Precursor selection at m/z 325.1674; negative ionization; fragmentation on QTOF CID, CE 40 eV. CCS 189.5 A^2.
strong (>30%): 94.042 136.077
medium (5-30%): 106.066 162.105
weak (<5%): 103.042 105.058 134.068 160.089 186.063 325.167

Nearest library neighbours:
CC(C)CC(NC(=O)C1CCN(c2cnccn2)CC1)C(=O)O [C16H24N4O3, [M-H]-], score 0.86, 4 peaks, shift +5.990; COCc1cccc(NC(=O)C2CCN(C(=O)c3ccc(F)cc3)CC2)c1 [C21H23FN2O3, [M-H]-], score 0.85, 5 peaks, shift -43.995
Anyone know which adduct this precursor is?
[M-H]-
Elemental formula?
C18H22N4O2
Can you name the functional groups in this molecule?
amide; methoxy; benzene ring; piperidine; pyrimidine
Structure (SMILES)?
COCc1cccc(NC(=O)C2CCN(c3ncccn3)CC2)c1
